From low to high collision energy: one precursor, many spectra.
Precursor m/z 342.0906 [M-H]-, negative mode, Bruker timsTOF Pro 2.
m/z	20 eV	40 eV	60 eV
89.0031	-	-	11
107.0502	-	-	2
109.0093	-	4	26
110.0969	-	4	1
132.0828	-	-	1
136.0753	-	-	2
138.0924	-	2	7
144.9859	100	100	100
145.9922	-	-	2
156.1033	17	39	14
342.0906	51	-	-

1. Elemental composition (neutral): C16H19ClFNO4
2. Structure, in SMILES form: O=C(O)CCC1CCCCN1C(=O)COc1ccc(F)cc1Cl
3. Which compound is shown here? 3-{1-[2-(2-chloro-4-fluorophenoxy)acetyl]piperidin-2-yl}propanoic acid
